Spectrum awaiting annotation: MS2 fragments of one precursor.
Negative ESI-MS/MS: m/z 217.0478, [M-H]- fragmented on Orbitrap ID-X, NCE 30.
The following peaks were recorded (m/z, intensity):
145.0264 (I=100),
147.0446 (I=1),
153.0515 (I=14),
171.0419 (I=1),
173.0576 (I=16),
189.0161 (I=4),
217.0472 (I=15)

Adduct [M-H]- -> M = 217.0478 + 1.0073 = 218.0551 Da
Candidate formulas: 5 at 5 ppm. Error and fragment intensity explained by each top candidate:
C8H6N6O2 -0.7 ppm, 89%
C10H9F3O2 -1.8 ppm, 100%
C5H10ClF3N4 +2.1 ppm, 10%
C13H8F2O +3.5 ppm, 10%
m/z 153.0515 fits C9H7F2- from C10H9F3O2 but has no sub-formula in C8H6N6O2.
We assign C10H9F3O2, which fits the MS/MS peaks best (-1.8 ppm; RDBE = 5).
The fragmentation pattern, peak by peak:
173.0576 C9H8F3-, loss of carbon dioxide (CO2)
153.0515 C9H7F2-, loss of CHFO2
145.0264 C7H4F3-, loss of C3H4O2
Substructure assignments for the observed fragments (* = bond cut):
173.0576 *CCc1cccc(C(F)(F)F)c1
145.0264 *c1cccc(C(F)(F)F)c1
Match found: C10H9F3O2 / O=C(O)CCc1cccc(C(F)(F)F)c1
